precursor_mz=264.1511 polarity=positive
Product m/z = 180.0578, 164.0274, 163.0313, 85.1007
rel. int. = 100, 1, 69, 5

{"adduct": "[M+H]+", "candidate_formulas": "C14H18FN3O (+1.6 ppm), C12H23FNO2P (-4.6 ppm), C13H23ClFNO (-5.3 ppm), C7H15F2N9 (+7.5 ppm), C9H21N5O2S (+8.5 ppm); 10 CHNOPSFCl formulas within 10 ppm", "formula": "C14H18FN3O", "groups": "amide; pyridine; imidazole; aryl fluoride", "smiles": "CCC(C)(CC)NC(=O)c1nc2ccccn2c1F", "instrument": "Bruker timsTOF Pro 2", "collision_energy": "20 eV", "ccs": "162.0"}
